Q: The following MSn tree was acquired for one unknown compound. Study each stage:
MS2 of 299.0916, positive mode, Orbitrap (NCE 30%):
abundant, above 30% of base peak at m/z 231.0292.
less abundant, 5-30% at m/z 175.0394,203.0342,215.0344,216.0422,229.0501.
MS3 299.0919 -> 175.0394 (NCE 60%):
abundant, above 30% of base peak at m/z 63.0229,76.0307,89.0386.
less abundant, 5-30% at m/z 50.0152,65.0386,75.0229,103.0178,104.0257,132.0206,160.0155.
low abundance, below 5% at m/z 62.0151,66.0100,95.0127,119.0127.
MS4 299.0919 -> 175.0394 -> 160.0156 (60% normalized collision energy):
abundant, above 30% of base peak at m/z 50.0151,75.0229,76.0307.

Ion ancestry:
C17H15O5+ -(C7H8O2)-> C10H7O3+ -(CH3)-> C9H4O3+
{"adduct": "[M+H-H2O]+", "formula": "C17H16O6", "smiles": "C=C(C)C(O)COc1c2ccoc2c(OC)c2oc(=O)ccc12", "name": "Apaensin", "reported_from": "Angelica dahurica"}
